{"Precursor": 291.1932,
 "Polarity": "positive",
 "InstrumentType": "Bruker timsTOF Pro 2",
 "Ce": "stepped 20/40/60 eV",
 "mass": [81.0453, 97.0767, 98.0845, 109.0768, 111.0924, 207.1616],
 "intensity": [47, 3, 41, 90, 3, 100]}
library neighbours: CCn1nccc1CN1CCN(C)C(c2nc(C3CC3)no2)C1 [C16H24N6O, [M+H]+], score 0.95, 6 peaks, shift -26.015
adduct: [M+H]+
candidate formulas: C14H22N6O (+1.4 ppm), C12H27N4O2P (-4.3 ppm), C19H24F2 (+4.5 ppm); 12 CHNOPSFCl formulas within 10 ppm
formula: C14H22N6O
fragments: 207.1616 C11H19N4+; 109.0768 C6H9N2+; 98.0845 C5H10N2+; 81.0453 C4H5N2+
name: 4-[(1-ethyl-1H-pyrazol-5-yl)methyl]-1-methyl-2-(3-methyl-1,2,4-oxadiazol-5-yl)piperazine
smiles: CCn1nccc1CN1CCN(C)C(c2nc(C)no2)C1
